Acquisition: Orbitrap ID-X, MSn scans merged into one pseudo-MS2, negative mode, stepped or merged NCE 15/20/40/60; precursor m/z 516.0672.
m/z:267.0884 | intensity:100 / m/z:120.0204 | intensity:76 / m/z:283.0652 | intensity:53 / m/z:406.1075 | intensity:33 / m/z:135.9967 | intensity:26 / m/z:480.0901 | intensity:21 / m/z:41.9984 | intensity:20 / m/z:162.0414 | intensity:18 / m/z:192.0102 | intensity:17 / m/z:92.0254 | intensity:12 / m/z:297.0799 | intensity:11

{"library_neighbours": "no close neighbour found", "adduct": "[M+Cl]-", "neutral_mass": "481.0975", "formula": "C23H20ClN5O3S", "diagnostic_ions": "41.9984 = cyanate", "groups": "amide; methoxy; thioether; benzene ring; pyrimidine; aryl chloride", "smiles": "COc1ccc(NC(=O)CSc2nc3nccnc3c(=O)n2Cc2ccc(C)cc2)cc1Cl"}
